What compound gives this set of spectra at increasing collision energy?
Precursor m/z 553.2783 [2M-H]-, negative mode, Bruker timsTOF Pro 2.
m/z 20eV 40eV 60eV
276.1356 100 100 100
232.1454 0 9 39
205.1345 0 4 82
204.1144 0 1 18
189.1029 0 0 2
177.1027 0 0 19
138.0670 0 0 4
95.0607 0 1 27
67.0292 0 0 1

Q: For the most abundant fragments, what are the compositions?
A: 276.1356 C14H18N3O3-, 232.1454 C13H18N3O-, 205.1345 C12H17N2O-, 204.1144 C11H14N3O-, 177.1027 C10H13N2O-, 95.0607 C5H7N2-
Q: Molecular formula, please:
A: C14H19N3O3
Q: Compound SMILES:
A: CCn1cc(C(=O)N2CCC3(CC2)CC3C(=O)O)cn1
